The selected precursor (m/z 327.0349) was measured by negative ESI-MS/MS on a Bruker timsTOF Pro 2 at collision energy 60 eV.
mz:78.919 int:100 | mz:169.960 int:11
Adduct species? [M-H]-
Neutral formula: C13H17BrN2O3
Top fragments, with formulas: 169.960 C6H5BrN-; 78.919 Br-
For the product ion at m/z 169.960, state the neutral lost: C7H11NO3
Output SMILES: O=C(CN1CC(O)CC1CO)Nc1ccc(Br)cc1
